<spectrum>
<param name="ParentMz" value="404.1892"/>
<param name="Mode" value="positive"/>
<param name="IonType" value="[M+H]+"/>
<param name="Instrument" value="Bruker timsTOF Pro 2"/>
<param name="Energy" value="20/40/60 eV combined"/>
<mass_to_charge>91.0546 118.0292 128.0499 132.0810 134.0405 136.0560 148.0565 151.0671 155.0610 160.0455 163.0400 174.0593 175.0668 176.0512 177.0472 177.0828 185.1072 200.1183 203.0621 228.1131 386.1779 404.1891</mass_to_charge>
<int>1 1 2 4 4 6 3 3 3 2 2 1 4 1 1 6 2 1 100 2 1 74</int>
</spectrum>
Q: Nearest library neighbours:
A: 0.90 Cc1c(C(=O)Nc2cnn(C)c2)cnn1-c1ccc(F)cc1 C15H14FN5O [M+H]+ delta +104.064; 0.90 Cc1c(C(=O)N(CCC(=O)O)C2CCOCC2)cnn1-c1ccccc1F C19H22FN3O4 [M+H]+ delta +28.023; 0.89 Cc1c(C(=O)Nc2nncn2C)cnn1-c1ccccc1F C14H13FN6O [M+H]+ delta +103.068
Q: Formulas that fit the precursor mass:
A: C22H27ClFN3O (-1.8 ppm), C23H22FN5O (+2.7 ppm), C19H28ClF2N3O2 (-4.7 ppm); 92 CHNOPSFCl formulas within 10 ppm
Q: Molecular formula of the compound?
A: C23H22FN5O
Q: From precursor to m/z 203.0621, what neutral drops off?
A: C12H15N3
Q: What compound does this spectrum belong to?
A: N-[3,5-dimethyl-1-(4-methylphenyl)-1H-pyrazol-4-yl]-1-(2-fluorophenyl)-5-methyl-1H-pyrazole-4-carboxamide
Q: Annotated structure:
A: Cc1ccc(-n2nc(C)c(NC(=O)c3cnn(-c4ccccc4F)c3C)c2C)cc1
